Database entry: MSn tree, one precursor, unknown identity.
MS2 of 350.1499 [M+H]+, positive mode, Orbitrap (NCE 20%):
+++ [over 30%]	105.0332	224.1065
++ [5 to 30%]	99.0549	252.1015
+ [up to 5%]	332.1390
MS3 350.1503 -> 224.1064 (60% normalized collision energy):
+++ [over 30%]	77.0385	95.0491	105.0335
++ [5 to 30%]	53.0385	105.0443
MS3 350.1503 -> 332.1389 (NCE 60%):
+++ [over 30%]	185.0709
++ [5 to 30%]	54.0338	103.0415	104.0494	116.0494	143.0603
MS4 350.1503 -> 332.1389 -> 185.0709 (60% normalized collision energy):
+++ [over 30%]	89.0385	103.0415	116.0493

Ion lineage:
C20H20N3O3+ -(C5H6N2O2)-> C15H14NO+
C20H20N3O3+ -(H2O)-> C20H18N3O2+ -(C9H9NO)-> C11H9N2O+
Question: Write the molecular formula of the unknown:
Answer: C20H19N3O3
Question: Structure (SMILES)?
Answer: Cc1cc(NC(=O)C(Cc2ccccc2)NC(=O)c2ccccc2)no1
